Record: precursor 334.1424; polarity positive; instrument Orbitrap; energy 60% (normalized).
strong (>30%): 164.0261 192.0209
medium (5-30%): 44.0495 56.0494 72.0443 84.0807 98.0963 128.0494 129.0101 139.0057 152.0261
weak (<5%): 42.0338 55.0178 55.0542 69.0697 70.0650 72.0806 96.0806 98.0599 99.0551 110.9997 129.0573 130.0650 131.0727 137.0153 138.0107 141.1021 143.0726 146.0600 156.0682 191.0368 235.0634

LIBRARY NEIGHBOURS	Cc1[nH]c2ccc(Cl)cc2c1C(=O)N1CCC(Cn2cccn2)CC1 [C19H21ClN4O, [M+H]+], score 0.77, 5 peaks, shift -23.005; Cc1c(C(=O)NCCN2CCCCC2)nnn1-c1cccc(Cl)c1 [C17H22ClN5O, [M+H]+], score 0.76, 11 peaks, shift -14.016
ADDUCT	[M+H]+
FORMULA	C16H20ClN5O
PRECURSOR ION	C16H21ClN5O+
FRAGMENTS	98.0963 C6H12N+, 84.0807 C5H10N+, 72.0443 C3H6NO+, 56.0494 C3H6N+, 44.0495 C2H6N+
DIAGNOSTIC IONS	70.0650 = pyrrolinium (proline/pyrrolidine immonium)
GROUPS	amide; tertiary amine; benzene ring; pyrrolidine; aryl chloride
SMILES	Cc1c(C(=O)NCCN2CCCC2)nnn1-c1cccc(Cl)c1
